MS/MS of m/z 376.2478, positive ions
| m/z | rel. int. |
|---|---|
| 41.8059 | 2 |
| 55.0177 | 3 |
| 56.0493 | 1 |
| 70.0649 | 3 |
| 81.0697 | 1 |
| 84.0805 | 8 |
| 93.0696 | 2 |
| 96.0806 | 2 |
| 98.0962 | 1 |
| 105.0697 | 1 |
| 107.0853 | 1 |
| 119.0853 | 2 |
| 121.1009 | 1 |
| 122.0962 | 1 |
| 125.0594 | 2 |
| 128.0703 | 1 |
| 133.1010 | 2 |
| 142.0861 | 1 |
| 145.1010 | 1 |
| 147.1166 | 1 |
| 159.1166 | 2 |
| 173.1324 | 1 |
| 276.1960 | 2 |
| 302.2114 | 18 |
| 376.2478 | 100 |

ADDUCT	[M+H]+
FORMULA	C22H33NO4
FRAGMENTS	302.2114 C19H28NO2+, 84.0805 C5H10N+, 55.0177 C3H3O+
DIAGNOSTIC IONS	70.0649 = pyrrolinium (proline/pyrrolidine immonium)
CLASS	Alkaloids and derivatives > Stemona alkaloids
GROUPS	lactone; tertiary amine; pyrrolidine
SMILES	CCC1C2CCCCN3C(C4CC(C)C(=O)O4)CC(C4C(C)C(=O)OC14)C23
INSTRUMENT	Orbitrap ID-X
COLLISION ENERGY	stepped or merged NCE 20/60
